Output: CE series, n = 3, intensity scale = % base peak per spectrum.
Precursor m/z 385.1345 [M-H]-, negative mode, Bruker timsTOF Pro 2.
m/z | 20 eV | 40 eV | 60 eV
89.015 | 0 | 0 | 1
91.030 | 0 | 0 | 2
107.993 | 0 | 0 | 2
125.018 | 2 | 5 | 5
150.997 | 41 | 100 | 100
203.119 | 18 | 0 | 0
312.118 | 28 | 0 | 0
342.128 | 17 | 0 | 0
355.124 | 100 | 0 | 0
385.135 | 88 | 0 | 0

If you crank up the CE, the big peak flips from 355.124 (C18H19N4O2S-) to 150.997 (C6H3N2OS-).
Question: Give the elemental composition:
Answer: C19H22N4O3S
Question: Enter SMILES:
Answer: C1(C(N)=O)(c2ccccc2)CCN(C(=O)Nc2nc3c(s2)COCC3)CC1
